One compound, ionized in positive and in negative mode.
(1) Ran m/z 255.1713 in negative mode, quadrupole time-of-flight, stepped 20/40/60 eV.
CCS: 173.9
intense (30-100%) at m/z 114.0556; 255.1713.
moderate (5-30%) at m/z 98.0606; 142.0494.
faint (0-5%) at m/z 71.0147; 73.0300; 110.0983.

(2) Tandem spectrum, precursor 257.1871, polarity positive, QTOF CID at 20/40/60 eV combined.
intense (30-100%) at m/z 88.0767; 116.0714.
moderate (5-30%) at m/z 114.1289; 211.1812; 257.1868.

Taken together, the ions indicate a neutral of 256.1786 from 255.1713 as [M-H]-; 256.1798 from 257.1871 as [M+H]+.
What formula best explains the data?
C13H24N2O3
Fragment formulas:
from the [M-H]- precursor, 142.0494 C6H8NO3-, 114.0556 C5H8NO2-, 98.0606 C5H8NO-
Annotation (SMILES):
CC(C(=O)O)N(C)CC(=O)N1C(C)CCCC1C
